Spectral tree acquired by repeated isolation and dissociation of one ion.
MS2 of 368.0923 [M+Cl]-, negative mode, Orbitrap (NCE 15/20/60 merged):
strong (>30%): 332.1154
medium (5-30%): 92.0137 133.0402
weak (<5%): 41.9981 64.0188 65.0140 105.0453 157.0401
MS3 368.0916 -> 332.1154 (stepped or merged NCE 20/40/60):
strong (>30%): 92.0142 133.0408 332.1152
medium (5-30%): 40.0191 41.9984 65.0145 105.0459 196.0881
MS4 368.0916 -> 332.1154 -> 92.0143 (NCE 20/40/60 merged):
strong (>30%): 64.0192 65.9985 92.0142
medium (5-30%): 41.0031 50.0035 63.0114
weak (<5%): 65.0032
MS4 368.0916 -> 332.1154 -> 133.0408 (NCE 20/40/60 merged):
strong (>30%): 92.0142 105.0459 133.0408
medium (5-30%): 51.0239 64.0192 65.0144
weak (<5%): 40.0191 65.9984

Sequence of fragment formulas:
C18H15ClN5O2- -(ClH)-> C18H14N5O2- -(C11H9N3O)-> C7H5N2O-
{"formula": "C18H15N5O2", "smiles": "c1cocc1-c1cc(C(=O)Nc2cccc(-n3ccc(C)n3)c2)[nH]n1"}
